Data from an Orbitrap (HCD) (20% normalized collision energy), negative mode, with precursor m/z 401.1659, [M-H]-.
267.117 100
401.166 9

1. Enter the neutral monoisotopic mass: 402.1726
2. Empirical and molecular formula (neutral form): C20H26N4O3S
3. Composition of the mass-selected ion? C20H25N4O3S-
4. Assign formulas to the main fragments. 267.117 C13H19N2O2S-
5. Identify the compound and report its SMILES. CC1CC(C)CN(S(=O)(=O)c2ccc(NC(=O)NCc3cccnc3)cc2)C1
